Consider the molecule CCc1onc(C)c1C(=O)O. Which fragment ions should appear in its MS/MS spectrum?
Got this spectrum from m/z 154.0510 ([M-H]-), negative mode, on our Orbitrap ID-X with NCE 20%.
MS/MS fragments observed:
MAJOR [>30%]: 69.0342, 110.0609
MODERATE [5-30%]: 41.0029, 54.0345, 65.9981, 92.0503, 95.0374, 154.0509
